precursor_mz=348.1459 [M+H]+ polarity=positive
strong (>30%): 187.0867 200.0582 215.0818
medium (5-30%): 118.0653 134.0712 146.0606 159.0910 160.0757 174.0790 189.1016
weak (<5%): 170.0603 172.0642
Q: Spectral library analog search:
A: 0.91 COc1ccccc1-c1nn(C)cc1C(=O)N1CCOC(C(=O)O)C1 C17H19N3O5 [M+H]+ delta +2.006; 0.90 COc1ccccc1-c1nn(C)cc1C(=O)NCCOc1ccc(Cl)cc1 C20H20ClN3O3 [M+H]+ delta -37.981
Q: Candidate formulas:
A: C19H17N5O2 (+1.1 ppm), C13H21F4NO5 (+8.8 ppm), C17H27Cl2NO2 (-9.4 ppm); 63 CHNOPSFCl formulas within 10 ppm
Q: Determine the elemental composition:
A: C19H17N5O2
Q: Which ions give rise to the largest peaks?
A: 215.0818 C12H11N2O2+; 187.0867 C11H11N2O+; 159.0910 C10H11N2+
Q: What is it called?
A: N-(1H-indazol-7-yl)-3-(2-methoxyphenyl)-1-methyl-1H-pyrazole-4-carboxamide
Q: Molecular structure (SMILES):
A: c1(OC)ccccc1-c1nn(C)cc1C(=O)Nc1cccc2cn[nH]c12
Q: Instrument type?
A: Bruker timsTOF Pro 2
Q: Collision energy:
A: 40 eV
Q: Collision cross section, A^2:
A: 189.8
